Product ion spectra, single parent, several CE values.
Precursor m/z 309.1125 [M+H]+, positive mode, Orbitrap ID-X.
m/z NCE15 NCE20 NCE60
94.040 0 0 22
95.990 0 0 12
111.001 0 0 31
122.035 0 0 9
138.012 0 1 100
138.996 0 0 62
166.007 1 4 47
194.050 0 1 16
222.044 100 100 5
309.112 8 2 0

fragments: 222.044 C8H8N5OS+; 194.050 C7H8N5S+; 95.990 C4H2NS+
formula: C12H16N6O2S
smiles: N1(C(=O)CSc2ncnc3c2nnn3CC)CCOCC1
